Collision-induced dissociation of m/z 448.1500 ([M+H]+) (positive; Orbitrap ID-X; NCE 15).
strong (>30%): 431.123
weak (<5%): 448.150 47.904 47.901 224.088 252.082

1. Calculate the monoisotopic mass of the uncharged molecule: 447.1428
2. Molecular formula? C22H23F2N3O3S
3. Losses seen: H3N (ammonia) to 431.123
4. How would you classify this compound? Benzene and substituted derivatives / Benzoyl derivatives
5. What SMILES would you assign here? C1(C(=O)Nc2sc3c(c2C(N)=O)CCCC3)CCCN(C(=O)c2cc(F)cc(F)c2)C1
